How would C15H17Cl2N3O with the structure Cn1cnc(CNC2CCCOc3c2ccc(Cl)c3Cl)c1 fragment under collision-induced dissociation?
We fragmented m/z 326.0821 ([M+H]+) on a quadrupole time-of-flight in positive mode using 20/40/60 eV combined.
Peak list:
above 30% of base peak: [95.0608 [C5H7N2+]]
5-30%: [145.0653 [C10H9O+], 112.0875 [C5H10N3+], 180.0340, 215.0031 [C10H9Cl2O+], 158.9768 [C7H5Cl2+], 179.0264 [C10H8ClO+], 115.0546, 127.0548]
below 5%: [181.0298, 116.0622, 144.0574, 174.9720 [C7H5Cl2O+]]
